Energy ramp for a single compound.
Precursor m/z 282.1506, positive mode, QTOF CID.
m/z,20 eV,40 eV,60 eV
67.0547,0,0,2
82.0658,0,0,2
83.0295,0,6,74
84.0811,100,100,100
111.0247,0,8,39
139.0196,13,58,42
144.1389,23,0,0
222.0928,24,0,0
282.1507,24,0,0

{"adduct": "[M+H]+", "formula": "C15H20FNO3", "smiles": "CCCOC1CCCN(C(=O)c2cc(F)ccc2O)C1"}
